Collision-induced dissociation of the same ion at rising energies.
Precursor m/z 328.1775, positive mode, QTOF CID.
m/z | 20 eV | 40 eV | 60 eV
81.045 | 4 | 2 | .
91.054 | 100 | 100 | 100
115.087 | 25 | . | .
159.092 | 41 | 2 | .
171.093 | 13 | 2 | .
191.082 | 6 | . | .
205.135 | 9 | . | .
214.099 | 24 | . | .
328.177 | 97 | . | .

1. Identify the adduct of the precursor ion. [M+H]+
2. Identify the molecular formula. C17H21N5O2
3. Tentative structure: C(NC(=O)N1CC(=O)N(CC)C1)c1ccc(Cn2ccnc2)cc1
